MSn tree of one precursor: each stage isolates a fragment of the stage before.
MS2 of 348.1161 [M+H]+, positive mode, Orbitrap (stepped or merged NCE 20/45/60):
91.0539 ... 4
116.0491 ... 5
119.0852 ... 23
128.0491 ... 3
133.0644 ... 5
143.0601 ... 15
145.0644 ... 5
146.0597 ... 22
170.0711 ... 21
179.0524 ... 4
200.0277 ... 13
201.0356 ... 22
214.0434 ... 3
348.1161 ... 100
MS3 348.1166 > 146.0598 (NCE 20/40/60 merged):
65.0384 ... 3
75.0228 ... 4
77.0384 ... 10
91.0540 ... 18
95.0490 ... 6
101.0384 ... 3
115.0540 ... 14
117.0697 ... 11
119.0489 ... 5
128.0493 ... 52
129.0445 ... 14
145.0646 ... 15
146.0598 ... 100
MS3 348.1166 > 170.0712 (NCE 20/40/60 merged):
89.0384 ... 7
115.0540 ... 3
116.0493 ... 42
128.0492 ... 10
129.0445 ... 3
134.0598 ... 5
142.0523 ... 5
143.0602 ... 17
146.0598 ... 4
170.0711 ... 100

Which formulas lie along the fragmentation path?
C20H18N3OS+ -(C10H10OS)-> C10H8N3+
Provide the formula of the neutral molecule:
C20H17N3OS
Molecular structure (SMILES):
Cc1ccc(C(=O)CSc2nnc3ccc4ccccc4n23)cc1C
